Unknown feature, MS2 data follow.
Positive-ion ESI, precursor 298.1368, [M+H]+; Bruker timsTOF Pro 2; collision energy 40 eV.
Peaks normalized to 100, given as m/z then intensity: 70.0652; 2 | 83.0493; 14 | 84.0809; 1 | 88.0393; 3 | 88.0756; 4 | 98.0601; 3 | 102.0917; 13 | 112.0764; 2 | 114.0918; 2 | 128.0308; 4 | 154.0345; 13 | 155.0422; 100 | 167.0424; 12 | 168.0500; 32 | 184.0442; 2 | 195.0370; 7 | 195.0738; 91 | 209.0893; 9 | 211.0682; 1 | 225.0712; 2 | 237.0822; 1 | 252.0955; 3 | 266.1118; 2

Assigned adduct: [M+H]+. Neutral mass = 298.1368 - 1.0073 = 297.1295 Da.
Exam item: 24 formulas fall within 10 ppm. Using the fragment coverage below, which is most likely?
C15H21FNO2P +0.4 ppm, 46%
C9H23N5O2S2 +0.7 ppm, 52%
C14H17F2N3O2 +2.2 ppm, 95%
C7H14F3N9O +7.3 ppm, 65%
C9H20FN5O3S +8.2 ppm, 32%
Top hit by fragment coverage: C14H17F2N3O2 [+2.2 ppm, RDBE 7]
Assigned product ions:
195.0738 C10H9F2N2+, loss of C4H9NO2
168.0500 C8H6F2N2+, loss of C6H12NO2
167.0424 C8H5F2N2+, loss of C6H13NO2
155.0422 C7H5F2N2+, loss of C7H13NO2
154.0345 C7H4F2N2+, loss of C7H14NO2
102.0917 C5H12NO+, loss of C9H6F2N2O
83.0493 C5H7O+, loss of C9H11F2N3O
Substructure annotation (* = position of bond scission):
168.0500 *C(*)n1cnc2cc(F)c(F)cc21
167.0424 *C(*)n1cnc2cc(F)c(F)cc21
155.0422 *n1cnc2cc(F)c(F)cc21
154.0345 *n1cnc2cc(F)c(F)cc21
Conclusion: 2-(5,6-difluoro-1H-1,3-benzodiazol-1-yl)-N-methoxy-N,3-dimethylbutanamide, C14H17F2N3O2, CON(C)C(=O)C(C(C)C)n1cnc2cc(F)c(F)cc21.
